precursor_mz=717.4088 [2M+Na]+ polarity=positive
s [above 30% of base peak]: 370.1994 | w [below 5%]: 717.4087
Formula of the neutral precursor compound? C20H29NO4
MS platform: Bruker timsTOF Pro 2
Collision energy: 20 eV
Collision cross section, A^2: 272.6
